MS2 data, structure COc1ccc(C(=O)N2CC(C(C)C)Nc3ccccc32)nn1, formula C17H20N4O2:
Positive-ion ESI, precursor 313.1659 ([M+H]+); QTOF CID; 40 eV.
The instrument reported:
mz | Int.
81.0453 | 5
82.0293 | 3
109.0402 | 20
111.0556 | 3
119.0608 | 3
132.0688 | 13
133.0767 | 100
137.0351 | 14
147.0556 | 3
175.1228 | 7
176.1311 | 14
203.1184 | 10
227.0933 | 9
239.0935 | 4
253.1083 | 2
295.1554 | 3
CCS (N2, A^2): 173.7
